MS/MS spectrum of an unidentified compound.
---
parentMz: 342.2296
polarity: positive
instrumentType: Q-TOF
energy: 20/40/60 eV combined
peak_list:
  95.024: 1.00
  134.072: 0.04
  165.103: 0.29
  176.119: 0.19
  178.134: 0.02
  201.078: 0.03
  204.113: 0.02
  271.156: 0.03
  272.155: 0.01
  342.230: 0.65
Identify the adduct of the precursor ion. [M+H]+. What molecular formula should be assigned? C19H27N5O. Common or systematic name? N-methyl-1-(pentan-3-yl)-N-[2-(pyrrolidin-1-yl)pyridin-3-yl]-1H-pyrazole-3-carboxamide. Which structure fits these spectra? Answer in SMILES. CCC(CC)n1ccc(C(=O)N(C)c2cccnc2N2CCCC2)n1.
